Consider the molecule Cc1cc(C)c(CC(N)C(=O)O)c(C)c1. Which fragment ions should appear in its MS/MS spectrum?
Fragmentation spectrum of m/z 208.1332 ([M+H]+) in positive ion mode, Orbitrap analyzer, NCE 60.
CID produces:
79.0539|0.18
91.0539|0.23 = C7H7+
105.0696|1.00 = C8H9+
119.0853|0.24 = C9H11+
121.1009|0.30 = C9H13+
130.0775|0.51 = C10H10+
133.1009|0.22 = C10H13+
145.1009|0.26 = C11H13+
